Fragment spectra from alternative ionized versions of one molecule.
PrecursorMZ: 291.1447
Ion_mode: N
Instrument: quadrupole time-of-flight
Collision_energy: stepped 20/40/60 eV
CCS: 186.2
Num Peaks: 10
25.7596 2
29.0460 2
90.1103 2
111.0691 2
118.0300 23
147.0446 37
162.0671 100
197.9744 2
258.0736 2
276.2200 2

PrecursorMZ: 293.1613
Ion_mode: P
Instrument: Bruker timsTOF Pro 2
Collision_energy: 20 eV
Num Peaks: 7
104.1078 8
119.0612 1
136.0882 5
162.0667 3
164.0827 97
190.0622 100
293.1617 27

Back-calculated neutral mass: 292.1520 from 291.1447 as [M-H]-; 292.1540 from 293.1613 as [M+H]+.
Question: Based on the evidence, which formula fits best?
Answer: C14H20N4O3
Question: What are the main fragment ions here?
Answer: from the [M+H]+ precursor, 190.0622 C9H8N3O2+; 164.0827 C8H10N3O+; 136.0882 C7H10N3+; 104.1078 C5H14NO+
Question: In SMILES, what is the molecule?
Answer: CCC(COC)NC(=O)Nc1cc(-c2ccco2)nn1C
